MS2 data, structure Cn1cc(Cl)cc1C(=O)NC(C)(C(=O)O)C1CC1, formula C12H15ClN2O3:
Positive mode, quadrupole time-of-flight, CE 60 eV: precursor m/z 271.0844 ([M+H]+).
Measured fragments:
mz,height
142.0062,989
114.0106,691
111.9954,94
87.0001,999
84.0811,52
79.0428,182
78.0346,509
72.9846,134
CCS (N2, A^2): 158.2
